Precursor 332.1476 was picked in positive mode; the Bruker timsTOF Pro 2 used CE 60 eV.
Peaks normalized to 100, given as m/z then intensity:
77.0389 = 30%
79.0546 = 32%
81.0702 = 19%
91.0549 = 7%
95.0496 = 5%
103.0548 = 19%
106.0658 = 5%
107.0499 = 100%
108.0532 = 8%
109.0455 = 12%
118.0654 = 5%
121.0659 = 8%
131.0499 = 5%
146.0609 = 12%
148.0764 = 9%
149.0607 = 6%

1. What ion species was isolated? [M+H]+
2. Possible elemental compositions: C13H21F4NO4 (-1.0 ppm), C16H20F3NO3 (+2.4 ppm), C10H25N3O7S (-3.0 ppm), C10H21F3N5O2P (+5.5 ppm), C11H23F2N3O4S (+7.8 ppm); 49 CHNOPSFCl formulas within 10 ppm
3. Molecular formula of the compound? C16H20F3NO3
4. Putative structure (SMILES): O=C(CCc1ccccc1OC(F)(F)F)NC1CCC(O)CC1
